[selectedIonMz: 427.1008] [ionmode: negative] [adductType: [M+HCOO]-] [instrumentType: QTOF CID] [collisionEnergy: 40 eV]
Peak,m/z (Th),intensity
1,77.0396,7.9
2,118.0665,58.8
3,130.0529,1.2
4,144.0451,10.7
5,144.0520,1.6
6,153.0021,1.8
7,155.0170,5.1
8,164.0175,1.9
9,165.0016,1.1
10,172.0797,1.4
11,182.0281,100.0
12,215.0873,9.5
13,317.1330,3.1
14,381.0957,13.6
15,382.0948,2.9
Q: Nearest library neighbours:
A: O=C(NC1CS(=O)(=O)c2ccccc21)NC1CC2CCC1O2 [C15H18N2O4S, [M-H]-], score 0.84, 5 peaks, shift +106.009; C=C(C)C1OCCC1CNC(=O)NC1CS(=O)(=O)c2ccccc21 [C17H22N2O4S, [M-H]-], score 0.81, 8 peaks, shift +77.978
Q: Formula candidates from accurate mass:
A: C17H22N2O4S2 (+1.3 ppm), C14H18ClF3N4O3 (+1.7 ppm), C16H27ClO4S2 (-3.5 ppm), C9H25Cl2N6O4P (-6.8 ppm), C20H15F5O2 (+8.8 ppm); 168 CHNOPSFCl formulas within 10 ppm
Q: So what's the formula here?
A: C17H22N2O4S2
Q: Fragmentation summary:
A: 381.0957 C17H21N2O4S2-; 182.0281 C8H8NO2S-; 118.0665 C8H8N-
Q: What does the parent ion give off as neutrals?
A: CH2O2 (formic acid from the adduct) to 381.0957
Q: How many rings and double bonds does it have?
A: 8
Q: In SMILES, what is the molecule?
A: O=C(NC1CCOC2(CCSC2)C1)NC1CS(=O)(=O)c2ccccc21
Q: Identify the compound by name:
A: 3-(1,1-dioxo-2,3-dihydro-1lambda6-benzothiophen-3-yl)-1-{6-oxa-2-thiaspiro[4.5]decan-9-yl}urea
